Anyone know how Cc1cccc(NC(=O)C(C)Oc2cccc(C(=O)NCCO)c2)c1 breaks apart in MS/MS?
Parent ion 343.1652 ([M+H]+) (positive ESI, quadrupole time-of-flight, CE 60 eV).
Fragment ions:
# Mass	INTENSITY	assignment
65.0392	16	C5H5+
75.0234	8	C6H3+
77.0387	10	C6H5+
91.0551	82	C7H7+
93.0343	100	C6H5O+
118.0662	12	C8H8N+
119.0501	19	C8H7O+
119.0737	17	C8H9N+
121.0293	89	C7H5O2+
134.0971	31	C9H12N+
147.0450	16	C9H7O2+
210.0913	9	C14H12NO+
